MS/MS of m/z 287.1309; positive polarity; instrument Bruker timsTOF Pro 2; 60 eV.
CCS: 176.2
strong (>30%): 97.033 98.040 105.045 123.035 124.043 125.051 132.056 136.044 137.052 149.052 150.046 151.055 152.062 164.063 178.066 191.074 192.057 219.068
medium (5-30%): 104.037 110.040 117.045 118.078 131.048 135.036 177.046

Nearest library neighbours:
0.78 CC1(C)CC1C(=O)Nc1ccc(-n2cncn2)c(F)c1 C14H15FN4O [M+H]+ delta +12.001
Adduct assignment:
[M+H]+
Formula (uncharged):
C15H15FN4O
Connectivity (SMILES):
O=C(CC1C=CCC1)Nc1ccc(-n2cncn2)c(F)c1
Which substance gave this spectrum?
2-(cyclopent-2-en-1-yl)-N-[3-fluoro-4-(1H-1,2,4-triazol-1-yl)phenyl]acetamide
